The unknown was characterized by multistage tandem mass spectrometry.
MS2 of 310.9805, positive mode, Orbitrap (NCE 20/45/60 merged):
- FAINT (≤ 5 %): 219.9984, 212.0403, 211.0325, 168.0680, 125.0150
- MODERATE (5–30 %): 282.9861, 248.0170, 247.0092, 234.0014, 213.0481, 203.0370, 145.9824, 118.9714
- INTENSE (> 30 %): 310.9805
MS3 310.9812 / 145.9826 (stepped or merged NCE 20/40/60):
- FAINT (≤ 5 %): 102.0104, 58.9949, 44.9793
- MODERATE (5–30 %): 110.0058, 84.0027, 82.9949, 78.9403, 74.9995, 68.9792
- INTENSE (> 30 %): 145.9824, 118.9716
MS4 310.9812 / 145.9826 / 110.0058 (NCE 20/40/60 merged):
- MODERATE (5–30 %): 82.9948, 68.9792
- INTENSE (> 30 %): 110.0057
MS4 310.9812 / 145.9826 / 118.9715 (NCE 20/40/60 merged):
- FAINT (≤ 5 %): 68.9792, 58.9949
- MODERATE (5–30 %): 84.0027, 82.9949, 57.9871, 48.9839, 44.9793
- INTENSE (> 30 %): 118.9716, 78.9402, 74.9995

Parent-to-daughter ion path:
C13H9Cl2N2OS+, minus C8H4ClNO gives C5H5ClNS+, minus ClH gives C5H4NS+
C13H9Cl2N2OS+, minus C8H4ClNO gives C5H5ClNS+, minus CHN gives C4H4ClS+
Q: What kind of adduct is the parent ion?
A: [M+H]+
Q: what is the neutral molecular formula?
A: C13H8Cl2N2OS
Q: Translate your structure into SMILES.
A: O=C1CN=C(c2ccccc2Cl)c2cc(Cl)sc2N1
